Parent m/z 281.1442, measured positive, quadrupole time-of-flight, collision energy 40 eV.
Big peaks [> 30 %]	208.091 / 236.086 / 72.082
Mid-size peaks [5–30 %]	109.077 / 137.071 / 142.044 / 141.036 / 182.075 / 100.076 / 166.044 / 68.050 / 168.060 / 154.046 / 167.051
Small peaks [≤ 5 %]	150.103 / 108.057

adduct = [M+H]+
formula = C13H20N4OS
smiles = CC(Sc1nnc(C2CC2)n1C1CC1)C(=O)N(C)C
name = 2-[(4,5-dicyclopropyl-4H-1,2,4-triazol-3-yl)sulfanyl]-N,N-dimethylpropanamide
